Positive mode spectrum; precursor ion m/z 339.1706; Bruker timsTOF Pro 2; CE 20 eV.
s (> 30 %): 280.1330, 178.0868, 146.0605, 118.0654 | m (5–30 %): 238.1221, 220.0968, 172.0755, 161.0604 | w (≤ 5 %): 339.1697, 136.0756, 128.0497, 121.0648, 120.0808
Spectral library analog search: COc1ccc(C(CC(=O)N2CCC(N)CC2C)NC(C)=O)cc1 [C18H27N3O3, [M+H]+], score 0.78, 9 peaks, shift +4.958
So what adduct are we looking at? [M+H]+
Deduce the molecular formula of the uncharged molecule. C20H22N2O3
Assign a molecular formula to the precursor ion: C20H23N2O3+
For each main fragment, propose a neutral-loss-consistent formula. 280.1330 C18H18NO2+, 146.0605 C9H8NO+, 118.0654 C8H8N+
The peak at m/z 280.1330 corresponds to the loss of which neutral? C2H5NO
Number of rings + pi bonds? 11
Proposed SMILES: COc1ccc(C(CC(=O)N2CCc3ccccc32)NC(C)=O)cc1
Proposed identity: N-[3-(2,3-dihydro-1H-indol-1-yl)-1-(4-methoxyphenyl)-3-oxopropyl]acetamide
